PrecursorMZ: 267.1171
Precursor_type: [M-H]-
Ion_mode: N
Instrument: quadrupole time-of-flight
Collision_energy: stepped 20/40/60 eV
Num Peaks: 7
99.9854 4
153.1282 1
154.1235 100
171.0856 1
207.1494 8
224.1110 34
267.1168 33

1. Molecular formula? C13H20N2O2S
2. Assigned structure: CC(C)(C)C1CC(C(=O)NCc2csc(=O)[nH]2)C1
3. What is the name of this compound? 3-tert-butyl-N-[(2-oxo-2,3-dihydro-1,3-thiazol-4-yl)methyl]cyclobutane-1-carboxamide
